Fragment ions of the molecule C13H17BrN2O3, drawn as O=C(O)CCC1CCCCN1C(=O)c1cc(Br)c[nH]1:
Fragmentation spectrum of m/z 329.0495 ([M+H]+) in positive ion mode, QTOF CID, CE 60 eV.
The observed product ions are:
79.055 5 C6H7+
80.050 2 C5H6N+
81.071 12 C6H9+
84.046 6 C4H6NO+
92.934 12
94.066 4 C6H8N+
95.086 9 C7H11+
96.081 6 C6H10N+
116.934 11
122.097 16 C8H12N+
123.082 3 C8H11O+
138.092 7 C8H12NO+
140.108 100 C8H14NO+
143.945 47 C4H3BrN+
158.119 4 C8H16NO2+
171.940 38 C5H3BrNO+
